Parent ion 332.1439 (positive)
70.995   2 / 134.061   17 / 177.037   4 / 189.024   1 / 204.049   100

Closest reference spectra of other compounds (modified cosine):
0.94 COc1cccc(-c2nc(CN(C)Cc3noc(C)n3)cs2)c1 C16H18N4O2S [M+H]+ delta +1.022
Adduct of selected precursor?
[M+H]+
Formula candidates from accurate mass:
C17H21N3O2S (+3.6 ppm), C14H19F2N3O4 (+6.8 ppm), C10H24ClFN5O2P (+7.9 ppm), C10H18FN9OS (+8.2 ppm), C13H25Cl2F2N3 (-8.3 ppm); 52 CHNOPSFCl formulas within 10 ppm
Identify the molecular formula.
C17H21N3O2S
Loss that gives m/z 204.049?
C6H12N2O
Identify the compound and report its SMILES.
COc1ccc(-c2nc(CN3CCCNC(=O)C3C)cs2)cc1
Which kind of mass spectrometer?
Bruker timsTOF Pro 2
Which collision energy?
40 eV
Collision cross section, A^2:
175.9
